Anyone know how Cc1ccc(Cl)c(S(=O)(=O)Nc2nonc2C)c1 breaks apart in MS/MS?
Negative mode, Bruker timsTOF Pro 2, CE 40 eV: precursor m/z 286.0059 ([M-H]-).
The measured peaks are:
228.985 0.327 / 204.973 0.125 / 188.979 1.000 (C7H6ClO2S-) / 165.021 0.043 / 129.046 0.128 / 125.016 0.228 (C7H6Cl-) /
103.969 0.095 / 98.931 0.321
CCS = 157.7
